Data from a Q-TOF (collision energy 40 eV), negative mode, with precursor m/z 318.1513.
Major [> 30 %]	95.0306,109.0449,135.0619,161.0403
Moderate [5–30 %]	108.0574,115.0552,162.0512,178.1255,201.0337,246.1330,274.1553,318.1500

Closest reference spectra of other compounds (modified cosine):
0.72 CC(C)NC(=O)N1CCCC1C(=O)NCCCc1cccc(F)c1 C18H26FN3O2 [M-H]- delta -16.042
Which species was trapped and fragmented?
[M-H]-
Formula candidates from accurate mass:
C18H22FNO3 (+0.6 ppm), C10H23F2N3O6 (+9.7 ppm), C15H26FNO3S (-9.9 ppm); 28 CHNOPSFCl formulas within 10 ppm
Best-fit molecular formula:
C18H22FNO3
Composition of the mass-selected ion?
C18H21FNO3-
Structure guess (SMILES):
O=C(O)CCC1CCCN(C(=O)C2CC2c2cccc(F)c2)C1
Compound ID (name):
3-{1-[2-(3-fluorophenyl)cyclopropanecarbonyl]piperidin-3-yl}propanoic acid
